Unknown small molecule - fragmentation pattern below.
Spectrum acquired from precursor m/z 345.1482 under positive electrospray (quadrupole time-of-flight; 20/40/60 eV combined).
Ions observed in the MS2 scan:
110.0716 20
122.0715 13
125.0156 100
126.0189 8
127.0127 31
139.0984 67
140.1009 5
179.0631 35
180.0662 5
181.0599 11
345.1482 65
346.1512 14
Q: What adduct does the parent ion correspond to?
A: [M+H]+
Q: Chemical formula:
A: C18H21ClN4O
Q: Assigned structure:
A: O=C(NCc1nncn1C1CC1)C1(c2cccc(Cl)c2)CCCC1
